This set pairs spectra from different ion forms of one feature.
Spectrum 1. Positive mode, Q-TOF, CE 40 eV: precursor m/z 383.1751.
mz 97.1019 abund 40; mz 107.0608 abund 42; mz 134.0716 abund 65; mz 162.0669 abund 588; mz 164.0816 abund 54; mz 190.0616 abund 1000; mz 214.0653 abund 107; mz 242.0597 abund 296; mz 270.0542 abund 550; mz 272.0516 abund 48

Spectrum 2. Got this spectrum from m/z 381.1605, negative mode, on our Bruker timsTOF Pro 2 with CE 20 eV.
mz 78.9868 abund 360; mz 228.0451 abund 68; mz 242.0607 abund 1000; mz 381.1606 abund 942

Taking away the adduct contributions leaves 382.1678 from 383.1751 as [M+H]+, 382.1678 from 381.1605 as [M-H]-.
Formula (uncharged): C17H26N4O4S. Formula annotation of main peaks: from the [M-H]- precursor, 242.0607 C9H12N3O3S-; 228.0451 C8H10N3O3S-; 78.9868 CH3O2S-. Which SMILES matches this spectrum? C1Cc2c(ncn(CC(=O)NC3CCC(C)CC3)c2=O)CN1S(C)(=O)=O.
